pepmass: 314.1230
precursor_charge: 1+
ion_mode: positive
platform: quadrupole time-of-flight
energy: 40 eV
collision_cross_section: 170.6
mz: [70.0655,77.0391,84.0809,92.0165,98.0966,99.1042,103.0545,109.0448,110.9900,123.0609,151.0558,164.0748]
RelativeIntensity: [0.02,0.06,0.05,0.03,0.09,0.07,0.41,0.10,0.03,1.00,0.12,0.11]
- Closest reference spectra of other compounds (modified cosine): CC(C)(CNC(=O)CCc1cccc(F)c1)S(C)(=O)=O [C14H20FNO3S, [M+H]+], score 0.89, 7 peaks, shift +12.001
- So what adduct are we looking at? [M+H]+
- Which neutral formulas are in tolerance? C9H16N9O2P (-2.3 ppm), C15H20FNO3S (+3.0 ppm), C18H19NO2S (+6.6 ppm), C10H18F3N5OS (-8.6 ppm), C9H21Cl2N7O (-8.8 ppm); 36 CHNOPSFCl formulas within 10 ppm
- Which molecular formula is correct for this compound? C15H20FNO3S
- Product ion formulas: 164.0748 C6H14NO2S+, 151.0558 C9H8FO+, 123.0609 C8H8F+, 109.0448 C7H6F+, 103.0545 C8H7+, 99.1042 C6H13N+, 98.0966 C6H12N+, 77.0391 C6H5+
- Structure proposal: CC1(C)CN(C(=O)CCc2cccc(F)c2)CCS1(=O)=O
